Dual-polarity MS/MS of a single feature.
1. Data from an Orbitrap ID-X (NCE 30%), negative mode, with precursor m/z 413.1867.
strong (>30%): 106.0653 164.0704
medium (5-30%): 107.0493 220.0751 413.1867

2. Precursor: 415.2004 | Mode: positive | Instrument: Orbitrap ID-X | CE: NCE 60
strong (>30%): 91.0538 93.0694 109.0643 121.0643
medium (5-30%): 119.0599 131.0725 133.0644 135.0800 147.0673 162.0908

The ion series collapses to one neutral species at 414.1940 from 413.1867 as [M-H]-, 414.1931 from 415.2004 as [M+H]+.
What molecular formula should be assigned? C26H26N2O3
Peak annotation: from the [M+H]+ precursor, 131.0725 C9H9N+, 121.0643 C8H9O+, 109.0643 C7H9O+, 93.0694 C7H9+, 91.0538 C7H7+
Suggested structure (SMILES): c1ccc(C)cc1OCC(=O)NCC(c1ccc(OC)cc1)c1c[nH]c2ccccc12
